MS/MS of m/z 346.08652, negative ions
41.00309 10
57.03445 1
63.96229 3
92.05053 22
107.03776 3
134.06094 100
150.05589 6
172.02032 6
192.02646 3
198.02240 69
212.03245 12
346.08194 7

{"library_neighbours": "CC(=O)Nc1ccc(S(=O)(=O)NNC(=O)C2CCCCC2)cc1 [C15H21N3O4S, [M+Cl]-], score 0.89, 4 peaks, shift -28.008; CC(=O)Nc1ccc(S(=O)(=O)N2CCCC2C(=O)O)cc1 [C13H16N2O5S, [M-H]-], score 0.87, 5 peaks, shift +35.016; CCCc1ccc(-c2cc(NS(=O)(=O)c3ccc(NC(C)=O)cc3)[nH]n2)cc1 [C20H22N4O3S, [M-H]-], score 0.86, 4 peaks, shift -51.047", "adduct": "[M-H]-", "neutral_mass": "347.0940", "formula": "C16H17N3O4S", "smiles": "CC(=O)Nc1ccc(S(=O)(=O)NNC(=O)c2cccc(C)c2)cc1", "instrument": "Orbitrap ID-X, MSn scans merged into one pseudo-MS2", "collision_energy": "stepped or merged NCE 20/30/40/60"}
